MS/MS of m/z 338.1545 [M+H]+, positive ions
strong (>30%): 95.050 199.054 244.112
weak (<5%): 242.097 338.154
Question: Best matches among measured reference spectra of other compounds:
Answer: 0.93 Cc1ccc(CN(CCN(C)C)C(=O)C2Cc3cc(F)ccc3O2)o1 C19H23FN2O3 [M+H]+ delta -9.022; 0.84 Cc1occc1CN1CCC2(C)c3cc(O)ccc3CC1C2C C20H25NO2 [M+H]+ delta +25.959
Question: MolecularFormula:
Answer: C16H23N3O3S
Question: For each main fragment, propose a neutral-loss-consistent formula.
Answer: 244.112 C10H18N3O2S+, 95.050 C6H7O+
Question: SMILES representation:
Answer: N(C)(C)CCN(Cc1ccc(C)o1)C(=O)c1csc(COC)n1
Question: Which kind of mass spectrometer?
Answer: Bruker timsTOF Pro 2
Question: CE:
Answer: 20 eV
Question: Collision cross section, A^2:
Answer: 181.4
